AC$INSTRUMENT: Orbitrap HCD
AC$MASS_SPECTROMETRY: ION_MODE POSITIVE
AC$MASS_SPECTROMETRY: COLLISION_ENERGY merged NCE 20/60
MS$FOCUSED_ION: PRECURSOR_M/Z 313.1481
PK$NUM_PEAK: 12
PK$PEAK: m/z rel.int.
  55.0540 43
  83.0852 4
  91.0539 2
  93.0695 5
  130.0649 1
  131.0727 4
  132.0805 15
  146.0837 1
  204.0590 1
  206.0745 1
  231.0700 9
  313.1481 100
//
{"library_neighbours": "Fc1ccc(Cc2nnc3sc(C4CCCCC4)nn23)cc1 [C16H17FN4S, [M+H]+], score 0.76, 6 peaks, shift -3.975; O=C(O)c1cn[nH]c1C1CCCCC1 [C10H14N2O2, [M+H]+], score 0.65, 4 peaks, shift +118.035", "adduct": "[M+H]+", "candidate_formulas": "C17H20N4S (-0.1 ppm), C13H25FO5S (+0.5 ppm), C16H22ClFN2O (+1.1 ppm), C14H21FN4OS (-3.8 ppm), C16H24O4S (+4.1 ppm); 17 CHNOPSFCl formulas within 5 ppm", "formula": "C17H20N4S", "fragments": "231.0700 C11H11N4S+; 93.0695 C7H9+; 83.0852 C6H11+; 55.0540 C4H7+", "name": "6-cyclohexyl-3-(3,5-dimethylphenyl)[1,2,4]triazolo[3,4-b][1,3,4]thiadiazole", "smiles": "Cc1cc(C)cc(-c2nnc3sc(C4CCCCC4)nn23)c1"}
